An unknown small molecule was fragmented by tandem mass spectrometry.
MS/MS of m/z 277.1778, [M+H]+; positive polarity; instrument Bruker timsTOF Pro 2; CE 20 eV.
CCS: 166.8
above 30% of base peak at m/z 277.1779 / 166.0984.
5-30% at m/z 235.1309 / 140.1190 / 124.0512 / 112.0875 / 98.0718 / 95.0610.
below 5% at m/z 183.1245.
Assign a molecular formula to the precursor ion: C13H21N6O+
Elemental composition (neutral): C13H20N6O
Suggested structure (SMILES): Cc1cc(NC(=O)NCCc2cn[nH]c2)nn1C(C)C
Known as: 3-[5-methyl-1-(propan-2-yl)-1H-pyrazol-3-yl]-1-[2-(1H-pyrazol-4-yl)ethyl]urea
